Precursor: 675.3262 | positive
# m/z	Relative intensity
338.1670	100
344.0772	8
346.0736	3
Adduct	[2M+H]+
Formula	C20H20FN3O
Instrument	Bruker timsTOF Pro 2
Collision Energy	stepped 20/40/60 eV
Ccs	248.9
